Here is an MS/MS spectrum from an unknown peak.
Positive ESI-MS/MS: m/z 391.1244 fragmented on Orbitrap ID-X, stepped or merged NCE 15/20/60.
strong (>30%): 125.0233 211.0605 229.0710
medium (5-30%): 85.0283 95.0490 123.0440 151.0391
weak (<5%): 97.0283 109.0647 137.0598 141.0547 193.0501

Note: [M+H]+ assumed; M = 391.1244 - 1.0073 = 390.1171 Da.
A 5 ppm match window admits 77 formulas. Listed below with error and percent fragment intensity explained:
C17H26O6S2 +0.1 ppm, 100%
C17H18N4O7 -1.1 ppm, 100%
C12H19ClN8O5 +1.1 ppm, 100%
C16H22O11 +2.3 ppm, 100%
Coverage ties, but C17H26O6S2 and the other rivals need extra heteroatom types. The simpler C16H22O11 is right (+2.3 ppm; RDBE 6).
Going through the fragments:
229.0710 C10H13O6+, loss of an anhydrohexose (C6H10O5)
211.0605 C10H11O5+, loss of a hexose (C6H12O6)
193.0501 C10H9O4+, loss of C6H14O7
151.0391 C8H7O3+, loss of C8H16O8
125.0233 C6H5O3+, loss of C10H18O8
123.0440 C7H7O2+, loss of C9H16O9
97.0283 C5H5O2+, loss of C11H18O9
95.0490 C6H7O+, loss of C10H16O10
85.0283 C4H5O2+, loss of C12H18O9
Output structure CC1OC(=O)CC2C(C(=O)O)=COC(OC3OC(CO)C(O)C(O)C3O)C12, formula C16H22O11.
Which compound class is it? Organic oxygen compounds / Organooxygen compounds
